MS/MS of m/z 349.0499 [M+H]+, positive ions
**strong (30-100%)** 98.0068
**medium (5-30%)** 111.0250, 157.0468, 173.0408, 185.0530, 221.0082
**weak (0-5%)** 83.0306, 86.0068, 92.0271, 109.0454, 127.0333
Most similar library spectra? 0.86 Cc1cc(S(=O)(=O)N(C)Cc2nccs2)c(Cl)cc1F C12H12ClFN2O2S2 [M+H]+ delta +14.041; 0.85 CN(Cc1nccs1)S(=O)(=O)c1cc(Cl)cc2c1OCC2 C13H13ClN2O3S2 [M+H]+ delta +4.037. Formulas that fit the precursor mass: C13H17O7PS (-1.8 ppm), C11H11F2N4O5P (-2.6 ppm), C13H14F2N2O3S2 (+3.5 ppm), C11H3F3N10O (-4.9 ppm), C8H12F3N4O6P (-5.8 ppm); 130 CHNOPSFCl formulas within 10 ppm. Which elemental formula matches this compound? C13H14F2N2O3S2. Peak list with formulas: 221.0082 C8H7F2O3S+. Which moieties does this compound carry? sulfonamide; benzene ring; thiazole. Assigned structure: CN(Cc1nccs1)S(=O)(=O)c1ccc(OCC(F)F)cc1. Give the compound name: 4-(2,2-difluoroethoxy)-N-methyl-N-[(1,3-thiazol-2-yl)methyl]benzene-1-sulfonamide. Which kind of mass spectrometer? Bruker timsTOF Pro 2. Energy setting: 40 eV. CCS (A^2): 178.1.
